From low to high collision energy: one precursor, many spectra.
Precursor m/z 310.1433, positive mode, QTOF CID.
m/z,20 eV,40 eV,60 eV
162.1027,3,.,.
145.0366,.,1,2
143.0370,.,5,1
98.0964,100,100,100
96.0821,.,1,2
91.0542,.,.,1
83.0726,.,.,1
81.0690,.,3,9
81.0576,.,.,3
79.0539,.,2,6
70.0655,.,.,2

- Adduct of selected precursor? [M+H]+
- Fragment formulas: 98.0964 C6H12N+
- what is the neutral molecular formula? C14H20ClN5O
- Tentative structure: Cc1nn(Cc2nc(C3CCCCCN3)no2)c(C)c1Cl
